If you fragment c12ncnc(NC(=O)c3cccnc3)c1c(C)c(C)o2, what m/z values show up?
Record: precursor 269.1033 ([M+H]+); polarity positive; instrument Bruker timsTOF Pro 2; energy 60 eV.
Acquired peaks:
mz, Intensity (%), assignment
78.0346, 30, C5H4N+
80.0504, 100, C5H6N+
92.0502, 27, 
105.0454, 3, C6H5N2+
106.0296, 3, C6H4NO+
120.0451, 25, 
147.0560, 44, C8H7N2O+
190.0622, 7, C9H8N3O2+
Ion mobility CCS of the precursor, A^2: 162.7
